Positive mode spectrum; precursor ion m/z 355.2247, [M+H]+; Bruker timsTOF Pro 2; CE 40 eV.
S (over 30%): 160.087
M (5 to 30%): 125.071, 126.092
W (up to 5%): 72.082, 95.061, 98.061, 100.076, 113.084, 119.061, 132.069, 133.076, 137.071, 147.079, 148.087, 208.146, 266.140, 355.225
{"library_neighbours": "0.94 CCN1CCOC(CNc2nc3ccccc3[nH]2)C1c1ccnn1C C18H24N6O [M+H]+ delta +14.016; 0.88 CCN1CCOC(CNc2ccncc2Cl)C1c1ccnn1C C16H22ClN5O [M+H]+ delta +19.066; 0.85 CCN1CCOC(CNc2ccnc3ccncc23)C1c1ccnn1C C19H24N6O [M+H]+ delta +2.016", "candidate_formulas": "C16H35FN2OS2 (-0.2 ppm), C17H35ClO5 (+0.3 ppm), C19H26N6O (+1.7 ppm); 35 CHNOPSFCl formulas within 10 ppm", "formula": "C19H26N6O", "fragments": "160.087 C9H10N3+; 126.092 C7H12NO+; 125.071 C6H9N2O+", "groups": "tertiary amine; benzene ring; morpholine; imidazole; pyrazole", "smiles": "CCN1CCOC(CNc2nc3ccccc3n2C)C1c1ccnn1C"}
